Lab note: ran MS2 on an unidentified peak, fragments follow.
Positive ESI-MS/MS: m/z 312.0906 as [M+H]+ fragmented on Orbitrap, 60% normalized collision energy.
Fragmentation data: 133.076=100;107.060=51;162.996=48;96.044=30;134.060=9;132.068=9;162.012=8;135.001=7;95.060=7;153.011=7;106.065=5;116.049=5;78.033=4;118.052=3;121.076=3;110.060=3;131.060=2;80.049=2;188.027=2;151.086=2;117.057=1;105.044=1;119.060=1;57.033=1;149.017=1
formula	C15H13N5OS
rdbe	12
smiles	O=C(NC1CN(c2ccccn2)C1)c1ccc2nsnc2c1
